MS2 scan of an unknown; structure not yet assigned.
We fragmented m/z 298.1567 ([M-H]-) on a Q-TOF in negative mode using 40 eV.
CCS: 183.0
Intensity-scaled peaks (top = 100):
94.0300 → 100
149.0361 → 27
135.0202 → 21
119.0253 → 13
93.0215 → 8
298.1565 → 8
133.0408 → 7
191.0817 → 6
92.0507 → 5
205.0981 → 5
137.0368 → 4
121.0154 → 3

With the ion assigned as [M-H]-, the free molecule has mass 298.1567 + 1.0073 = 299.1640.
Taking C17H21N3O2 from the 22 candidates at 10 ppm (+2.0 ppm error, RDBE 9).
Product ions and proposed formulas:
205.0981 C11H13N2O2-, loss of C6H7N
191.0817 C10H11N2O2-, loss of C7H9N
149.0361 C7H5N2O2-, loss of C10H15N
135.0202 C6H3N2O2-, loss of C11H17N
133.0408 C7H5N2O-, loss of C10H15NO
119.0253 C6H3N2O-, loss of C11H17NO
94.0300 C5H4NO-, loss of C12H16N2O
93.0215 C5H3NO-, loss of C12H17N2O
92.0507 C6H6N-, loss of C11H14N2O2
Name: 6-hydroxy-N-[3-methyl-2-(phenylamino)butyl]pyridine-3-carboxamide; Formula: C17H21N3O2; SMILES: CC(C)C(CNC(=O)c1ccc(O)nc1)Nc1ccccc1
